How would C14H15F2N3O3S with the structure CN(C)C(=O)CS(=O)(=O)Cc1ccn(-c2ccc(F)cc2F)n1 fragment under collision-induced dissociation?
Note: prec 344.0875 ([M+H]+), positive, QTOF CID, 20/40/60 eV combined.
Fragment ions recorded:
above 30% of base peak: [193.0584 [C10H7F2N2+]]
5-30%: [140.0313 / 153.0391 / 166.0471 / 344.0887 [C14H16F2N3O3S+]]
below 5%: [146.0407 / 164.0343 / 173.0516]
